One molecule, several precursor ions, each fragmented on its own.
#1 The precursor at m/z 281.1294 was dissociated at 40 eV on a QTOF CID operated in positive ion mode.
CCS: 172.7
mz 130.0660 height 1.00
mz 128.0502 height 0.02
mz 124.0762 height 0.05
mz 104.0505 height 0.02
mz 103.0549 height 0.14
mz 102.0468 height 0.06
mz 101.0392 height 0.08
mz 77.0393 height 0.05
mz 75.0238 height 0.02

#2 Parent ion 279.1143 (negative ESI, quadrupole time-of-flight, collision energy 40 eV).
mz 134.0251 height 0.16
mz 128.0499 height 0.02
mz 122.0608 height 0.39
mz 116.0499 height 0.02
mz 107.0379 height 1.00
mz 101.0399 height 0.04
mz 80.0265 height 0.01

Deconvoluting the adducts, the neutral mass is 280.1221 from 281.1294 as [M+H]+; 280.1216 from 279.1143 as [M-H]-.
Which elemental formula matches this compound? C17H16N2O2
Which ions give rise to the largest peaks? from the [M-H]- precursor, 134.0251 C7H4NO2-; 122.0608 C7H8NO-; 107.0379 C6H5NO-; 101.0399 C8H5-
Canonical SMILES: C#Cc1cccc(NCC(=O)Nc2cccc(OC)c2)c1
Chemical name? 2-[(3-ethynylphenyl)amino]-N-(3-methoxyphenyl)acetamide
